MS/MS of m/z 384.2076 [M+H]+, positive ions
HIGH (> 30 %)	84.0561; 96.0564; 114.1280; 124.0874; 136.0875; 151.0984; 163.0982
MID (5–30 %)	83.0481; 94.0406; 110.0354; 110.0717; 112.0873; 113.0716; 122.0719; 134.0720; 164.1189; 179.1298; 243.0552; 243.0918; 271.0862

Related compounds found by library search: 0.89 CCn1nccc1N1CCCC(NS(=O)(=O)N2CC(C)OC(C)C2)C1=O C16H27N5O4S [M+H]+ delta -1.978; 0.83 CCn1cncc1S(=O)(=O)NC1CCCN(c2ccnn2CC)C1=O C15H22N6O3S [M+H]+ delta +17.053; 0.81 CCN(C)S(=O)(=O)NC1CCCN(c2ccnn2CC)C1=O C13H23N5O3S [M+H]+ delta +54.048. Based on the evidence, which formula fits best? C17H29N5O3S. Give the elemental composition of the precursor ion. C17H30N5O3S+. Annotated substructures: lactam, sulfonamide, piperidine, pyrazole. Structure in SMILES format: CCn1nccc1N1CCCC(NS(=O)(=O)N2CC(C)CC(C)C2)C1=O. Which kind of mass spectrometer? Bruker timsTOF Pro 2. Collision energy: 60 eV. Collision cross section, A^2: 190.0.
